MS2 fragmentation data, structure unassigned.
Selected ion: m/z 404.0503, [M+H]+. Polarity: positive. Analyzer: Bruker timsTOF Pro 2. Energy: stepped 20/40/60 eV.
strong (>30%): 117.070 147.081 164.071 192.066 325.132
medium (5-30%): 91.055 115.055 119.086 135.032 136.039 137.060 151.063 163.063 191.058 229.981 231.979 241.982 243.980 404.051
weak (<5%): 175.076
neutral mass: 403.0419
precursor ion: C19H19BrNO4+
diagnostic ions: 91.055 = benzyl/tropylium
formula: C19H18BrNO4
rdbe: 11
groups: amide; benzene ring; aryl bromide
smiles: O=C(COc1ccc2c(c1)CCC2)Nc1cc2c(cc1Br)OCCO2
name: N-(7-bromo-2,3-dihydro-1,4-benzodioxin-6-yl)-2-(2,3-dihydro-1H-inden-5-yloxy)acetamide
